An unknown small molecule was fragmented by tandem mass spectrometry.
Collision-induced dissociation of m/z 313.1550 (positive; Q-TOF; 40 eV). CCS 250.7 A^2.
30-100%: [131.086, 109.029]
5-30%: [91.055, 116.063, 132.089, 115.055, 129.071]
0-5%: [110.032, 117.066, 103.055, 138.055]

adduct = [M+H]+
neutral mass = 312.1474
precursor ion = C18H21N2O3+
fragments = 131.086 C10H11+; 109.029 C6H5O2+; 91.055 C7H7+
diagnostic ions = 91.055 = benzyl/tropylium
formula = C18H20N2O3
rdbe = 10
groups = amide, benzene ring, furan
smiles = Cc1occc1C(=O)NCC(=O)NCc1ccc(C2CC2)cc1
